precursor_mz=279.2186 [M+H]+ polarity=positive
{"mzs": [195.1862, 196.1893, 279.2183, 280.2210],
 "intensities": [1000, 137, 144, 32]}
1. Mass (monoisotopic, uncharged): 278.2107
2. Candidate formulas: C12H27FN4O2 (-1.7 ppm), C15H26N4O (+2.4 ppm), C8H23FN10 (+7.9 ppm); 7 CHNOPSFCl formulas within 10 ppm
3. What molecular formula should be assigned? C15H26N4O
4. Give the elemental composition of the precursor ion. C15H27N4O+
5. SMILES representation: Cc1nnc(C(C)N2CCN(C3CCCC3)C(C)C2)o1
6. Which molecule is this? 1-cyclopentyl-2-methyl-4-[1-(5-methyl-1,3,4-oxadiazol-2-yl)ethyl]piperazine
7. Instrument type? Bruker timsTOF Pro 2
8. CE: 20 eV
9. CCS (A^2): 163.4
